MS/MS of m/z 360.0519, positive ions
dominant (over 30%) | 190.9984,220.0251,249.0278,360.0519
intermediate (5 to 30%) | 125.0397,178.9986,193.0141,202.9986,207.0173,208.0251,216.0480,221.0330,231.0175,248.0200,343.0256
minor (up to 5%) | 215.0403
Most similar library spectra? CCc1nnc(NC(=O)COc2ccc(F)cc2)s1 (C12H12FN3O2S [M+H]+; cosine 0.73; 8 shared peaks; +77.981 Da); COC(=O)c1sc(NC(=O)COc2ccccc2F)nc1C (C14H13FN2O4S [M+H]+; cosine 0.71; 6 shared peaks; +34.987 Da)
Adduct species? [M+H-H2O]+
What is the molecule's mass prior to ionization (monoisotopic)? 377.0556
Candidate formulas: C21H7N5O3 (+0.8 ppm), C18H16FNO3S2 (-1.0 ppm), C11H20ClNO9S (+1.2 ppm), C15H14F3NO5S (+1.9 ppm); 78 CHNOPSFCl formulas within 5 ppm
Give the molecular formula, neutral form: C18H16FNO3S2
Precursor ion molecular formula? C18H15FNO2S2+
What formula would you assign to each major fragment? 249.0278 C12H11NOS2+, 220.0251 C11H10NS2+, 208.0251 C10H10NS2+, 190.9984 C10H7S2+, 125.0397 C7H6FO+
Structure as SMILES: O=C(COc1ccccc1F)NCC(O)c1ccc(-c2cccs2)s1
MS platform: Orbitrap ID-X
Energy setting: NCE 20%
